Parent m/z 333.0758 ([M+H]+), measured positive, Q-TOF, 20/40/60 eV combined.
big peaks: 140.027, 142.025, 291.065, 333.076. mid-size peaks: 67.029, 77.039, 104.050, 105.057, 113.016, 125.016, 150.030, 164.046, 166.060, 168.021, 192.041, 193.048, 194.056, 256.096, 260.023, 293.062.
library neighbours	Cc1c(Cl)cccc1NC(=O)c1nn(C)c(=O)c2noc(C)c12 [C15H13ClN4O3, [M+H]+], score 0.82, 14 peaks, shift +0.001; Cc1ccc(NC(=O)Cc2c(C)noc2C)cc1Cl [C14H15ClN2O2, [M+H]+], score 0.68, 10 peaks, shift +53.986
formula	C15H13ClN4O3
fragments	291.065 C13H12ClN4O2+; 150.030 C6H4N3O2+; 140.027 C7H7ClN+
diagnostic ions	125.016 = chlorobenzyl; 77.039 = phenyl
groups	amide, benzene ring, aryl chloride
smiles	Cc1cc(Cl)ccc1NC(=O)c1nn(C)c(=O)c2noc(C)c12
name	N-(4-chloro-2-methylphenyl)-3,6-dimethyl-7-oxo-6H,7H-[1,2]oxazolo[3,4-d]pyridazine-4-carboxamide
